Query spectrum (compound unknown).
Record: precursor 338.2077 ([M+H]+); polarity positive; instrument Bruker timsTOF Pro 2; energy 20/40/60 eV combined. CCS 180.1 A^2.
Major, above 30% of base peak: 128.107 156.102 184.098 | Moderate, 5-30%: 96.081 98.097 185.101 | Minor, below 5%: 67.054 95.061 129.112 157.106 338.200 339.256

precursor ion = C17H28N3O4+
formula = C17H27N3O4
rdbe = 6
smiles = COC1CCCCN(CC(=O)N2CCC3(CC2)CNC(=O)C3)C1=O
name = 8-[2-(3-methoxy-2-oxoazepan-1-yl)acetyl]-2,8-diazaspiro[4.5]decan-3-one
